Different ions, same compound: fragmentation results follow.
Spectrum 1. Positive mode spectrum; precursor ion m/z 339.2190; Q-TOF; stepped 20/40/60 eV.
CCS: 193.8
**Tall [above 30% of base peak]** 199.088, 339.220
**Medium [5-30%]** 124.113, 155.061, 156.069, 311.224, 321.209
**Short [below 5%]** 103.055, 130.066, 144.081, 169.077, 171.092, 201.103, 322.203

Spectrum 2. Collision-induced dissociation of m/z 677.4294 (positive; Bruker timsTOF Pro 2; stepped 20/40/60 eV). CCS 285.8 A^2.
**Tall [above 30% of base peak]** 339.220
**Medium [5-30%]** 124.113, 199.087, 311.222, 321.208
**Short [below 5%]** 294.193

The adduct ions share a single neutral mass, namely 338.2117 from 339.2190 as [M+H]+; 338.2111 from 677.4294 as [2M+H]+.
- What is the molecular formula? C20H26N4O
- Annotated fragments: from the [2M+H]+ precursor, 339.220 C20H27N4O+, 321.208 C20H25N4+, 311.222 C19H27N4+, 199.087 C12H11N2O+, 124.113 C8H14N+
- Name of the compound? 5-methyl-1-(4-methylphenyl)-N-[(1R,2S)-2-(piperidin-4-yl)cyclopropyl]-1H-pyrazole-3-carboxamide
- Putative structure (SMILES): Cc1ccc(-n2nc(C(=O)NC3CC3C3CCNCC3)cc2C)cc1
